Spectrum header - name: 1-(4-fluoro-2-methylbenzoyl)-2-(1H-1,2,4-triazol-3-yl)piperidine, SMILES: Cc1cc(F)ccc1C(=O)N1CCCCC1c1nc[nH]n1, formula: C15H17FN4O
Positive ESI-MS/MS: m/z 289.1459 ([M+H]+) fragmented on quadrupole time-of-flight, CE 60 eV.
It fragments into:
	137.040:13
	109.045:100
	89.039:3
	83.030:28
